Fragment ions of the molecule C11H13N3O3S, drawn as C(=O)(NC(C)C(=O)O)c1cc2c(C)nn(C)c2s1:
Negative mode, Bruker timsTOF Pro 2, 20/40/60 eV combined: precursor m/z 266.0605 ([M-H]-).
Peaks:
| 151.034 | 100 | = C7H7N2S-
| 179.028 | 46 | = C8H7N2OS-
| 222.071 | 39 | = C10H12N3OS-
| 136.010 | 31 | = C6H4N2S-
| 266.061 | 29 | = C11H12N3O3S-
| 153.050 | 26 | = C7H9N2S-
| 94.984 | 23 |
| 164.005 | 16 | = C7H4N2OS-
| 114.020 | 8 | = C4H4NO3-
| 138.026 | 7 | = C6H6N2S-
| 181.044 | 6 | = C8H9N2OS-
| 135.999 | 4 |
| 135.002 | 3 | = C6H3N2S-
